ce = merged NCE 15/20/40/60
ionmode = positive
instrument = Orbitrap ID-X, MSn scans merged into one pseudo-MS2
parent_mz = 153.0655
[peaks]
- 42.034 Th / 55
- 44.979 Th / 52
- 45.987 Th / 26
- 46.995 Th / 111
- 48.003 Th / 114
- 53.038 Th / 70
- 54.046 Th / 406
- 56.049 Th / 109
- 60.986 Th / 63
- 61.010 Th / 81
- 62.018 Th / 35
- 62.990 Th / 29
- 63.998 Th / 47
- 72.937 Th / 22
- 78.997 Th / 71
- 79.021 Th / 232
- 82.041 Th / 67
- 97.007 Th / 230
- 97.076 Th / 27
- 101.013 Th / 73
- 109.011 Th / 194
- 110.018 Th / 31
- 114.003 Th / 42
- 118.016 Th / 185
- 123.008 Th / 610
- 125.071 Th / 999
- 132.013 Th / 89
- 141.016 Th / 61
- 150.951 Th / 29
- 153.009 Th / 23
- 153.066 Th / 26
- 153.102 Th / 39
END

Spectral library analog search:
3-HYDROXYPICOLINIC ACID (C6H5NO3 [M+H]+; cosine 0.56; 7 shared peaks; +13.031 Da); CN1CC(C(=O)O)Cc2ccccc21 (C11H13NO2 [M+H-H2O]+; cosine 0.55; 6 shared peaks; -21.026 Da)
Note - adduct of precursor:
[M+H-H2O]+
Which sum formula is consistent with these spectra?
C7H10N2O3
Key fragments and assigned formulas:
125.071 C6H9N2O+; 118.016 C6H2N2O+; 54.046 C4H6+
Proposed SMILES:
CC1=NN(C)C(=O)C1CC(=O)O
